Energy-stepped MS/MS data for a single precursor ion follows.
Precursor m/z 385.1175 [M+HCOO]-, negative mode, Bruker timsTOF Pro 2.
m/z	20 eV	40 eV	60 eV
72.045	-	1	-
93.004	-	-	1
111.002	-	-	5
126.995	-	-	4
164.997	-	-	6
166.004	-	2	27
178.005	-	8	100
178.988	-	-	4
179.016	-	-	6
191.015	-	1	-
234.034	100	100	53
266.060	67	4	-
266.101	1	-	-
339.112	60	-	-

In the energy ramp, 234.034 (C12H9ClNO2-) starts as the base peak and 178.005 (C9H5ClNO-) ends as it.
Question: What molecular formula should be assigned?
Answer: C16H21ClN2O4
Question: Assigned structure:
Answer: CNC(=O)CC1(O)CCCN(C(=O)c2cc(Cl)ccc2OC)C1
